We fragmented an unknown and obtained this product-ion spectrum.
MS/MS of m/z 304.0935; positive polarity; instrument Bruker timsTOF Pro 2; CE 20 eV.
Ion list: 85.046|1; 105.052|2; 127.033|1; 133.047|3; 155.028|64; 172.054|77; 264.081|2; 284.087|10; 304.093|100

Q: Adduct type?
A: [M+H]+
Q: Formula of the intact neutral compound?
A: C12H15F2N3O2S
Q: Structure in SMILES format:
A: Cc1nc(CNC(=O)CC2CC(F)(F)C2)sc1C(N)=O
